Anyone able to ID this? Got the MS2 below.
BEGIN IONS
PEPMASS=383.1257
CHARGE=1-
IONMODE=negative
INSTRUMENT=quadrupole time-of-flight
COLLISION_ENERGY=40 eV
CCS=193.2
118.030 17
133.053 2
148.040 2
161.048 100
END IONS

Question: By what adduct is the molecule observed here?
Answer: [M+HCOO]-
Question: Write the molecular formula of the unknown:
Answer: C19H18N2O4
Question: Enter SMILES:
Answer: N#Cc1ccc(OCC(O)COc2ccc3c(c2)CCC(=O)N3)cc1
